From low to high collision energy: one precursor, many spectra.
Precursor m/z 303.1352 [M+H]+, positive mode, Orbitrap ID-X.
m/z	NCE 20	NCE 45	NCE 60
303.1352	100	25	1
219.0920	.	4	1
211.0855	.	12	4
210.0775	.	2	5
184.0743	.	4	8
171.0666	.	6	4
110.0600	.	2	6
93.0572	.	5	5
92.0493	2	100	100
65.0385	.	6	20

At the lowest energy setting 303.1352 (C17H15N6+) is the base peak; at the highest, 92.0493 (C6H6N+) is.
MS2 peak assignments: 211.0855 C11H9N5+, 92.0493 C6H6N+. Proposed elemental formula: C17H14N6. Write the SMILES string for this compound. c1ccc(-c2cc(NCc3cccnc3)n3ncnc3n2)cc1.
